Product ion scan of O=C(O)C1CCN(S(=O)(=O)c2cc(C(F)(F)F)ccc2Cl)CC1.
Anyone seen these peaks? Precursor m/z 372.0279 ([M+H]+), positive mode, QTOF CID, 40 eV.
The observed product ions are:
+++ (30-100%): 82.065 [C5H8N+] 178.988 [C7H3ClF3+] 206.994 242.949 [C7H3ClF3O2S+] 326.024 [C12H12ClF3NO2S+]. ++ (5-30%): 83.073 [C5H9N+].
Collision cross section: 170.9
